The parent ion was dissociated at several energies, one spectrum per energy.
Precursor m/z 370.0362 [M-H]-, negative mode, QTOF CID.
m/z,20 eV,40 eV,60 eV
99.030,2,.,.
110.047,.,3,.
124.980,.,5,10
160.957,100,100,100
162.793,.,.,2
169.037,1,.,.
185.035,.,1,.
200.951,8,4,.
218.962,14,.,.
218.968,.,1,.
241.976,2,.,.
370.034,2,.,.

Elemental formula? C15H15Cl2N3O4
Can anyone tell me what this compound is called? 2-(2,5-dichlorophenoxy)-1-[3-(3-methyl-1,2,4-oxadiazol-5-yl)morpholin-4-yl]ethan-1-one
Please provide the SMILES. c1c(Cl)ccc(Cl)c1OCC(=O)N1CCOCC1c1nc(C)no1
